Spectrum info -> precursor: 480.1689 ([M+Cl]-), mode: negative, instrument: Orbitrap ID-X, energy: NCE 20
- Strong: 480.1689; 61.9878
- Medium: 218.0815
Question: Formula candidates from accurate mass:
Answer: C26H27N3O4 (-1.5 ppm), C20H33Cl2N5O2 (-3.7 ppm), C14H30F2N7O5P (-4.3 ppm); 73 CHNOPSFCl formulas within 5 ppm
Question: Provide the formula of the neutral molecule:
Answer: C26H27N3O4
Question: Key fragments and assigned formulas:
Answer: 218.0815 C12H12NO3-
Question: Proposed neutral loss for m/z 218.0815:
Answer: C14H15ClN2O
Question: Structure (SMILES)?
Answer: COc1ccc(N2CC(NC(=O)NC(c3ccccc3)c3ccccc3)CC2=O)cc1OC
